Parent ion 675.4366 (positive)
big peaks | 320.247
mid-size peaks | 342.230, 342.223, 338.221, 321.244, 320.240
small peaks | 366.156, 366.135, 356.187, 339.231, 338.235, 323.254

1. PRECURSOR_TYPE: [2M+H]+
2. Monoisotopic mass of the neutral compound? 337.2154
3. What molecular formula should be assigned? C21H27N3O
4. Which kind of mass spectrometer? Bruker timsTOF Pro 2
5. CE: 20 eV
6. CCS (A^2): 274.4
